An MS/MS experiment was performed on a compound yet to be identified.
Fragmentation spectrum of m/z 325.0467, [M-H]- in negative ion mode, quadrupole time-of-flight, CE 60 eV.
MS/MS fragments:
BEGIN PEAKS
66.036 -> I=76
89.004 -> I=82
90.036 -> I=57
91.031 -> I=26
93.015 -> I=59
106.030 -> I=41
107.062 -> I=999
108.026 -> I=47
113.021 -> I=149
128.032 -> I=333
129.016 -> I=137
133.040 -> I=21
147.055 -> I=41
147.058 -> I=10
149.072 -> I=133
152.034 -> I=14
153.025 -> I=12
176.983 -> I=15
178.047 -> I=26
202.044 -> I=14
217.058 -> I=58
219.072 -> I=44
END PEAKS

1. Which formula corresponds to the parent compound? C14H12F2N2O3S
2. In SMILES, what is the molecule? CC(=O)Nc1cccc(NS(=O)(=O)c2cc(F)cc(F)c2)c1
